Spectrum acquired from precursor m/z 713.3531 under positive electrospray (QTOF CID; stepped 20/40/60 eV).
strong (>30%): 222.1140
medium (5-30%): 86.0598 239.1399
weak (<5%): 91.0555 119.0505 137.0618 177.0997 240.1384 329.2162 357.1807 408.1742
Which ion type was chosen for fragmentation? [2M+H]+. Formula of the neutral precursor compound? C20H24N2O4. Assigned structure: CCNC(=O)COc1ccc(CNC2COc3ccccc32)cc1OC.
